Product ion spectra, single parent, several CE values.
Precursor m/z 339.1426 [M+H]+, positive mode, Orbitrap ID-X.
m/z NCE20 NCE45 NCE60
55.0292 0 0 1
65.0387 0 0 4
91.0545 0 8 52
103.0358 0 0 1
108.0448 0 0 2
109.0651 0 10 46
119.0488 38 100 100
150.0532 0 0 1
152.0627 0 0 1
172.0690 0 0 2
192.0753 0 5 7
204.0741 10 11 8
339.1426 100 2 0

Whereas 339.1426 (C16H18F3N4O+) is the most intense fragment under gentle conditions, 119.0488 (C8H7O+) prevails under harsh ones.
1. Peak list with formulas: 204.0741 C8H9F3N3+, 119.0488 C8H7O+, 91.0545 C7H7+
2. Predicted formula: C16H17F3N4O
3. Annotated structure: Cc1cccc(C(=O)NCc2nnc3n2CCC(C(F)(F)F)C3)c1
